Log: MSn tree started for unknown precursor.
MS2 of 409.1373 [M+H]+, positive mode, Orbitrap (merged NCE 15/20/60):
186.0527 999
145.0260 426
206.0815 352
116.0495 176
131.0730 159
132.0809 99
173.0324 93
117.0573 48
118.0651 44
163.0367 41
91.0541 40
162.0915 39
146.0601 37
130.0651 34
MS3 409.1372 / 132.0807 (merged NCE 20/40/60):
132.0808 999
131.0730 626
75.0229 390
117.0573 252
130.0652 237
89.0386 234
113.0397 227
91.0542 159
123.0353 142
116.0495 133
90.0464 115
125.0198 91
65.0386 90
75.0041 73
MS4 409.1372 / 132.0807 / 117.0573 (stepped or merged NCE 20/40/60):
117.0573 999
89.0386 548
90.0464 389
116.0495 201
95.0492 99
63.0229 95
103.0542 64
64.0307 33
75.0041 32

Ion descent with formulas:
C20H20F3N2O4+, minus C11H10F3NO4 gives C9H10N+, minus CH3 gives C8H7N+
Formula	C20H19F3N2O4
Name	Trifloxystrobin
Smiles	c1ccc(C(F)(F)F)cc1C(C)=NOCc1ccccc1C(=NOC)C(=O)OC
